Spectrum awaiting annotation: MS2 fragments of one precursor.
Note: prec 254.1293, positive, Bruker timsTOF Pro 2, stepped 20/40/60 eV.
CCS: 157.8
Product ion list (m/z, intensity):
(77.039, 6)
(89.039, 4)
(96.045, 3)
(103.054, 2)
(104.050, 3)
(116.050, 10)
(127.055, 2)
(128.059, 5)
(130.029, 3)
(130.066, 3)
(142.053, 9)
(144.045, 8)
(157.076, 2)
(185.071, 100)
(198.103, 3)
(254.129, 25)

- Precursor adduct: [M+H]+
- What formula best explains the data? C15H15N3O
- 2D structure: C#CCN(C)C(=O)c1cn(C)nc1-c1ccccc1
